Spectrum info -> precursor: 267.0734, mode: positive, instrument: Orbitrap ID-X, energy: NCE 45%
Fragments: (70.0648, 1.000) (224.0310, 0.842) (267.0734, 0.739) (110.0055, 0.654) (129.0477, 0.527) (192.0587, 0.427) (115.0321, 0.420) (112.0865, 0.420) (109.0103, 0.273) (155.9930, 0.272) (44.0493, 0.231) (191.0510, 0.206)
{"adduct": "[M+H]+", "formula": "C11H14N4S2", "smiles": "c1csc(C2=NN=C(N3CCNCC3)SC2)c1", "name": "ZERENEX ZXG007313"}
